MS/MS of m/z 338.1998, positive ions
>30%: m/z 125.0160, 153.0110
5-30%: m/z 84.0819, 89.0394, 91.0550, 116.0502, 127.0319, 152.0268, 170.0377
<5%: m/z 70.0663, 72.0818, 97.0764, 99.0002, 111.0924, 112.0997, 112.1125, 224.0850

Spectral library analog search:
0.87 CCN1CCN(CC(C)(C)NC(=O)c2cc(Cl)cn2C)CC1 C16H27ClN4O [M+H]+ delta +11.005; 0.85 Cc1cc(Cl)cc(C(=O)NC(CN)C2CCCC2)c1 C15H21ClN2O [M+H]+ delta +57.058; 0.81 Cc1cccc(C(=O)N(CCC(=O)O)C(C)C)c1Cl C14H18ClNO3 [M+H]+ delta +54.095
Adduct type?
[M+H]+
What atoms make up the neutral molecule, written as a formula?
C18H28ClN3O
Write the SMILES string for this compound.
C1CN(CC(C)(C)NC(=O)c2ccc(C)cc2Cl)CCN1CC
Which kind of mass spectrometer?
Bruker timsTOF Pro 2
CE:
60 eV
CCS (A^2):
182.0
